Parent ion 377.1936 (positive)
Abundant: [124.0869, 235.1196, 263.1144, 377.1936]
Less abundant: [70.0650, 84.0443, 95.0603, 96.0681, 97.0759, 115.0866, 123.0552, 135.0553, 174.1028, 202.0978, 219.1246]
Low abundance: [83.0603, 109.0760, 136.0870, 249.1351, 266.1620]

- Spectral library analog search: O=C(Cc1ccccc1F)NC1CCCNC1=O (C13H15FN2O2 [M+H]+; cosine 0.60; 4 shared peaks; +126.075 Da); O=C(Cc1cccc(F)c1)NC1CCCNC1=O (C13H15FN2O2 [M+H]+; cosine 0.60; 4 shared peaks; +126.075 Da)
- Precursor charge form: [M+H]+
- Formula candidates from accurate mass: C10H30ClN8O3P (-1.0 ppm), C17H24N6O4 (+1.1 ppm), C10H21F5N10 (-2.0 ppm); 36 CHNOPSFCl formulas within 5 ppm
- MolecularFormula: C17H24N6O4
- Ion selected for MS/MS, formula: C17H25N6O4+
- Signature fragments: 70.0650 = pyrrolinium (proline/pyrrolidine immonium)
- Putative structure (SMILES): Cn1cncc1CC(NC(=O)C1CCC(=O)N1)C(=O)N1CCCC1C(N)=O
- Instrument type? Orbitrap ID-X
- Energy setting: NCE 20/45/60 merged
